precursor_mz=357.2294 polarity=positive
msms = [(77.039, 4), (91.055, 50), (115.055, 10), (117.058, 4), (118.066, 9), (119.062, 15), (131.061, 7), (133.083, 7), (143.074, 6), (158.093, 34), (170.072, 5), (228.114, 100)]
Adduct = [M+H]+
Formula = C20H28N4O2
Smiles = Cc1nc(C(=O)NC2CCOC(C)(C)C2)nn1-c1ccccc1C(C)C
Instrument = Bruker timsTOF Pro 2
Collision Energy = 60 eV
Ccs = 198.3
